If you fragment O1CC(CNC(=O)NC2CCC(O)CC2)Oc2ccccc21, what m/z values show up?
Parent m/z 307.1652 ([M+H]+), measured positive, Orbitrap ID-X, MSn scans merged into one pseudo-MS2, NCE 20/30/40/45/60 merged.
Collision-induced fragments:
strong (>30%): 166.086 [C9H12NO2+]
medium (5-30%): 307.165 [C16H23N2O4+] 149.060 [C9H9O2+] 121.028 [C7H5O2+] 119.049 [C8H7O+] 95.049 [C6H7O+] 91.054 [C7H7+] 81.070 [C6H9+] 77.038 [C6H5+] 56.049 [C3H6N+]
weak (<5%): 81.033 [C5H5O+] 65.038 [C5H5+]
